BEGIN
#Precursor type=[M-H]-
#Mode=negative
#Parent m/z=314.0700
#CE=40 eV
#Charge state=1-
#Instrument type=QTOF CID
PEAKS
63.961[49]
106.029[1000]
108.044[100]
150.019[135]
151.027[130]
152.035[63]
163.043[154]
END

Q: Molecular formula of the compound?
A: C13H17NO6S
Q: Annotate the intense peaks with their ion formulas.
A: 163.043 C6H11O3S-; 152.035 C7H6NO3-; 150.019 C7H4NO3-; 108.044 C6H6NO-; 106.029 C6H4NO-; 63.961 O2S-
Q: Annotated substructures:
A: carboxylic acid; phenol; aniline nitrogen; sulfonamide; benzene ring
Q: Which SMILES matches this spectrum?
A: C1CCCOC1CS(=O)(=O)Nc1ccc(C(=O)O)cc1O
Q: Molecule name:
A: 3-hydroxy-4-[(oxan-2-yl)methanesulfonamido]benzoic acid
